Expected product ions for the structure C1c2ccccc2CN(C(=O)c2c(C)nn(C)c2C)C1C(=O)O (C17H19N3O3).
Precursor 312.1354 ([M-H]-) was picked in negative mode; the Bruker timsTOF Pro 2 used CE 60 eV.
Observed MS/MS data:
94.054;0.472 C5H6N2-,103.055;0.049 C8H7-,107.062;0.352 C6H7N2-,109.077;1.000 C6H9N2-,115.055;0.134 C9H7-,116.049;0.047 C8H6N-,119.025;0.053 C6H3N2O-,119.048;0.076 C8H7O-,131.049;0.074 C9H7O-,140.050;0.091 C10H6N-,147.043;0.260 C9H7O2-,158.061;0.106 C10H8NO-
Ion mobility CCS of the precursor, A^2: 178.5
